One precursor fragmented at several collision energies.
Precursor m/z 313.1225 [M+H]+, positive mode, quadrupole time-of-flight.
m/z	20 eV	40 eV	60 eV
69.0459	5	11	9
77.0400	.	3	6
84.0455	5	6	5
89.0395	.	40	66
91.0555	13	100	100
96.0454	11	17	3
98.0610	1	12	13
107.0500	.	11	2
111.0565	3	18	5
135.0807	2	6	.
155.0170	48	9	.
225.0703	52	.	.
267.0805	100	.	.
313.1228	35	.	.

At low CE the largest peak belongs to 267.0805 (C12H15N2O3S+); by high CE, 91.0555 (C7H7+) is largest.
formula: C14H20N2O4S
smiles: CCOCc1cccc(S(=O)(=O)NC2CC(=O)N(C)C2)c1
